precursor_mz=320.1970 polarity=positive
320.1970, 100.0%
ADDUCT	[M+H]+
FORMULA	C17H25N3O3
PRECURSOR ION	C17H26N3O3+
INSTRUMENT	Orbitrap ID-X
COLLISION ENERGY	20% (normalized)
